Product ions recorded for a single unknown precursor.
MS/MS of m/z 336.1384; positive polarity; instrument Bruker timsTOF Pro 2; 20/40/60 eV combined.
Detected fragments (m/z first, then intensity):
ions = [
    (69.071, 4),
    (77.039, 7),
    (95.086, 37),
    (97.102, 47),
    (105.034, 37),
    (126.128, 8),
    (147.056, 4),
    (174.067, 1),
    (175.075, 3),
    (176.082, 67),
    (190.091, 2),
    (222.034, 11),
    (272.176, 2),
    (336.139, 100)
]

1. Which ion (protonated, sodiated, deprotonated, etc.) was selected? [M+H]+
2. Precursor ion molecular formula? C16H22N3O3S+
3. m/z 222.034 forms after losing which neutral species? C7H14O
4. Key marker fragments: 77.039 = phenyl
5. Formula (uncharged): C16H21N3O3S
6. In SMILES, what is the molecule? O=S(=O)(CC1CCCCC1)NCc1noc(-c2ccccc2)n1
